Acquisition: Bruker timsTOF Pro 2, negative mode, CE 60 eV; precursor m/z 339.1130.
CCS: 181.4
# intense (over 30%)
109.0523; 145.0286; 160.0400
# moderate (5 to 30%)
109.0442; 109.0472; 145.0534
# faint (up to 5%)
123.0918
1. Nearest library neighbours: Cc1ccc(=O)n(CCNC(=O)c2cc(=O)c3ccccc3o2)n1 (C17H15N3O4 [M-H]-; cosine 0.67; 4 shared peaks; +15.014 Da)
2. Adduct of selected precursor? [M-H]-
3. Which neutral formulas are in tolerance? C17H16F4N2O (+1.2 ppm), C11H21ClF4N2O3 (+7.6 ppm), C12H23ClFN4O2P (-8.4 ppm); 72 CHNOPSFCl formulas within 10 ppm
4. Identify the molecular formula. C17H16F4N2O
5. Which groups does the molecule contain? amide, aniline nitrogen, benzene ring, trifluoromethyl, aryl fluoride
6. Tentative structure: O=C(CNc1cccc(C(F)(F)F)c1)NCCc1ccc(F)cc1
